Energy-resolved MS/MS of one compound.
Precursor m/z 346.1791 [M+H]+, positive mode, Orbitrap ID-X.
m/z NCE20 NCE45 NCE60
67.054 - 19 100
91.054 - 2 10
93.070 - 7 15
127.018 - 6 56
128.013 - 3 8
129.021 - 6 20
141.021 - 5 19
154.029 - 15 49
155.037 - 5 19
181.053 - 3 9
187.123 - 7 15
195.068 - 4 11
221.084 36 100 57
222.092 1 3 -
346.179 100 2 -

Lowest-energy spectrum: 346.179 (C18H25ClN5+) on top. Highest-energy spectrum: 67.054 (C5H7+) on top.
fragments: 221.084 C12H14ClN2+, 195.068 C10H12ClN2+, 187.123 C12H15N2+, 155.037 C7H8ClN2+, 154.029 C7H7ClN2+, 141.021 C6H6ClN2+, 129.021 C5H6ClN2+, 93.070 C7H9+
formula: C18H24ClN5
smiles: CC(C)(C)c1cn(C2CC3CCC(C2)N3c2ccncc2Cl)nn1
